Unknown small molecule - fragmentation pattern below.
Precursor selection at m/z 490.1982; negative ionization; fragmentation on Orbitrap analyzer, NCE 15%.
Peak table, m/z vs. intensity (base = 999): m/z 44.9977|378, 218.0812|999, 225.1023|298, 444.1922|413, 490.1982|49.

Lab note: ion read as [M+HCOO]-, so M = 490.1982 - 44.9982 = 445.2000 Da.
At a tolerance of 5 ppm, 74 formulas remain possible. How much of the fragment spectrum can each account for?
C18H28F5N3O4 0.0 ppm, 100%
C26H27N3O4 -0.4 ppm, 100%
C16H25F2N9O4 +0.5 ppm, 100%
C18H31N5O6S +1.1 ppm, 100%
Rather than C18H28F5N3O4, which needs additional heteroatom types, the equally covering C26H27N3O4 is selected (-0.4 ppm, RDBE 15).
Assigned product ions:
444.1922 C26H26N3O4-, loss of formic acid from the adduct (CH2O2)
225.1023 C14H13N2O-, loss of C13H15NO5
218.0812 C12H12NO3-, loss of C15H16N2O3
Fragment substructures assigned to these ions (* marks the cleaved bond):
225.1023 *NC(=O)NC(c1ccccc1)c1ccccc1
218.0812 *C1CC(=O)N(c2ccc(OC)c(OC)c2)C1
We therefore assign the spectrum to COc1ccc(N2CC(NC(=O)NC(c3ccccc3)c3ccccc3)CC2=O)cc1OC, a compound of formula C26H27N3O4.
